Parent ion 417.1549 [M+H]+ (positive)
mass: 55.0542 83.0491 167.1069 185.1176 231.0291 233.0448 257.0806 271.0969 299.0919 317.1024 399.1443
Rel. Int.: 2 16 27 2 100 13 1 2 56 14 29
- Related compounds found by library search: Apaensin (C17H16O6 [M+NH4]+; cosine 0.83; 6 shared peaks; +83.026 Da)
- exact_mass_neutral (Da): 416.1471
- Formulas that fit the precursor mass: C22H24O8 (+1.2 ppm), C17H29N4O2PS2 (+1.6 ppm), C15H22ClFN8O3 (-2.7 ppm), C16H25FN6O2S2 (+2.8 ppm), C17H25ClF4N2O3 (-3.3 ppm); 92 CHNOPSFCl formulas within 5 ppm
- Top-ranked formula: C22H24O8
- Fragmentation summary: 399.1443 C22H23O7+, 317.1024 C17H17O6+, 299.0919 C17H15O5+, 233.0448 C12H9O5+, 231.0291 C12H7O5+, 167.1069 C10H15O2+, 83.0491 C5H7O+
- Anyone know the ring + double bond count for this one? 11
- What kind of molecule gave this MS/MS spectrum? Coumarins and derivatives / Furanocoumarins
- Groups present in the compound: ester; alcohol; methoxy; benzene ring; furan
- Name: [3-Hydroxy-1-(4-methoxy-7-oxofuro[3,2-g]chromen-9-yl)oxy-3-methylbutan-2-yl] (E)-2-methylbut-2-enoate
- Report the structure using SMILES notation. CC=C(C)C(=O)OC(COc1c2occc2c(OC)c2ccc(=O)oc12)C(C)(C)O
- Instrument: Orbitrap ID-X
- Collision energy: NCE 15%
